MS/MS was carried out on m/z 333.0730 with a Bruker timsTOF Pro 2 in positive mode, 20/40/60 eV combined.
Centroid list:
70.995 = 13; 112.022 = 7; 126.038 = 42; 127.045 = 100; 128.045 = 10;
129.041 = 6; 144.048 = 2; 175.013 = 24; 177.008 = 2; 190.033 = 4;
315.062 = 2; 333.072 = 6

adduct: [M+H]+
formula: C16H16N2O2S2
name: 5-{[(2-ethyl-1,3-thiazol-4-yl)methanesulfinyl]methyl}-3-phenyl-1,2-oxazole
smiles: CCc1nc(CS(=O)Cc2cc(-c3ccccc3)no2)cs1
